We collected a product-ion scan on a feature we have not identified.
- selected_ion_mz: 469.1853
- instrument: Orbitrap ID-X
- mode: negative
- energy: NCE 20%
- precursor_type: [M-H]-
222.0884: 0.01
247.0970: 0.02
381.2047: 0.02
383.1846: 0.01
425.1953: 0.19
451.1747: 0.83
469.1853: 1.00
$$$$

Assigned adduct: [M-H]-. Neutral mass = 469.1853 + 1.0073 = 470.1926 Da.
Exam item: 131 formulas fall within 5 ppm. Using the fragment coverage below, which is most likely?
C19H27FN6O7 +0.1 ppm, 100%
C27H31FO4S -0.3 ppm, 100%
C20H31N4O7P -1.0 ppm, 100%
C26H30O8 -3.2 ppm, 100%
Coverage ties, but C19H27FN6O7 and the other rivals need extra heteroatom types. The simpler C26H30O8 is right (-3.2 ppm; RDBE 12).
Diagnostic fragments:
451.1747 C26H27O7-, loss of water (H2O)
425.1953 C25H29O6-, loss of carbon dioxide (CO2)
Cleavage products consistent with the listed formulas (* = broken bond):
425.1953 *c1c(O)cc(O)c(Oc2cc(O)cc3cc(CCCCC)oc(=O)c23)c1CCCCC
Molecule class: Isocoumarins and derivatives
Output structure CCCCCc1cc2cc(O)cc(Oc3c(O)cc(O)c(C(=O)O)c3CCCCC)c2c(=O)o1, formula C26H30O8.
